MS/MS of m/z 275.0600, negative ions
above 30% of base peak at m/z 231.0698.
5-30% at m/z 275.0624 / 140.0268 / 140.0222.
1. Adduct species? [M-H]-
2. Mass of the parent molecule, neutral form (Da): 276.0666
3. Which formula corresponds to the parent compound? C14H13ClN2O2
4. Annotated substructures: carboxylic acid; benzene ring; pyrazole; aryl chloride
5. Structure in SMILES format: Cc1ccc(-n2ncc(C(=O)O)c2C2CC2)cc1Cl
6. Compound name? 1-(3-chloro-4-methylphenyl)-5-cyclopropyl-1H-pyrazole-4-carboxylic acid
7. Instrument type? Bruker timsTOF Pro 2
8. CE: stepped 20/40 eV
9. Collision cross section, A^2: 170.5
